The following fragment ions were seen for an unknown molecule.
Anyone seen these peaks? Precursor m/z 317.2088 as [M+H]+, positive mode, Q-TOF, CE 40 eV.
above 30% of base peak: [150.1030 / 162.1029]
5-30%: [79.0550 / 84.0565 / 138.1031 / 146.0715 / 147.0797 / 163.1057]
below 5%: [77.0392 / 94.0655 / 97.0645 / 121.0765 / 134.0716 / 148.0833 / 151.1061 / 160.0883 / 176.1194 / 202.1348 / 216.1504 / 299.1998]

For [M+H]+ the neutral molecule weighs 317.2088 - 1.0073 = 316.2015.
Against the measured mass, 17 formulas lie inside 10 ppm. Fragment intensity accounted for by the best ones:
C18H27F3O +0.4 ppm, 78%
C16H24N6O +1.2 ppm, 94%
C20H28O3 -7.3 ppm, 90%
C16H29FN2OS +9.7 ppm, 80%
Discriminating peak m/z 94.0655: C16H24N6O explains as C6H8N+; C20H28O3 has no candidate.
Record: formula C16H24N6O; mass accuracy +1.2 ppm; RDBE 8; chosen by fragment support.
Fragment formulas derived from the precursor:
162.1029 C9H12N3+, loss of C7H13N3O
150.1030 C8H12N3+, loss of C8H13N3O
138.1031 C7H12N3+, loss of C9H13N3O
84.0565 C3H6N3+, loss of C13H19N3O
79.0550 C6H7+, loss of C10H18N6O
All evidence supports C16H24N6O with the connectivity CCc1cc(C)nc(NCC2CC(c3nncn3C)CC2O)n1.
